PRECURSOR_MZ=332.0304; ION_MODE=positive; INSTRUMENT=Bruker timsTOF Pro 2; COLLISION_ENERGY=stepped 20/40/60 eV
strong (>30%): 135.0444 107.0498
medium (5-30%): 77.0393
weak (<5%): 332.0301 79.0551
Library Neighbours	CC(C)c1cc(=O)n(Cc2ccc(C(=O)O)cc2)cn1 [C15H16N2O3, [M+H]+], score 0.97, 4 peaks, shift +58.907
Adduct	[M+H]+
Formula	C14H9ClF3NO3
Fragments	135.0444 C8H7O2+
Smiles	O=C(O)c1ccc(Cn2cc(C(F)(F)F)cc(Cl)c2=O)cc1
